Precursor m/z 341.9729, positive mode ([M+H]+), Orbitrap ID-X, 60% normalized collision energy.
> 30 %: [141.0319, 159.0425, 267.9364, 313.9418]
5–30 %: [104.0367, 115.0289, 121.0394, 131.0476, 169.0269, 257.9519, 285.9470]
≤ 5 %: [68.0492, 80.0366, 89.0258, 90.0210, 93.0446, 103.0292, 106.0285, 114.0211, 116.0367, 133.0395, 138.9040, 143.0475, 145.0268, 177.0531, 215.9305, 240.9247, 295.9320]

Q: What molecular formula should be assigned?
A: C11H8IN3O2
Q: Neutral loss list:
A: C2H4 (ethylene) to 313.9418
Q: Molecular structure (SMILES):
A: c1cc(C#N)c2nc(C(=O)OCC)c(I)n2c1
